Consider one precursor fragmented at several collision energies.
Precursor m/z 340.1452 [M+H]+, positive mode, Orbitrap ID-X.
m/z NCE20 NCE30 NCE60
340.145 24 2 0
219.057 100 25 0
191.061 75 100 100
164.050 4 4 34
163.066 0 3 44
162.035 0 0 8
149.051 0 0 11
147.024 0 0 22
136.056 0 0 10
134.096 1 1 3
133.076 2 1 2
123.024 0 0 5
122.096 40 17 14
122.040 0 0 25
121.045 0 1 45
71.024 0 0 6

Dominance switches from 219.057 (C11H8FN2O2+) to 191.061 (C10H8FN2O+) across the collision energy range.
1. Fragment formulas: 219.057 C11H8FN2O2+, 191.061 C10H8FN2O+, 163.066 C9H8FN2+, 149.051 C8H6FN2+, 122.096 C8H12N+
2. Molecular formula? C19H18FN3O2
3. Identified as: N-(2,5-DIMETHYLPHENYL)-2-[3-(4-FLUOROPHENYL)-5-OXO-2,5-DIHYDRO-1H-PYRAZOL-1-YL]ACETAMIDE
4. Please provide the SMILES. Cc1ccc(C)c(NC(=O)Cn2[nH]c(-c3ccc(F)cc3)cc2=O)c1
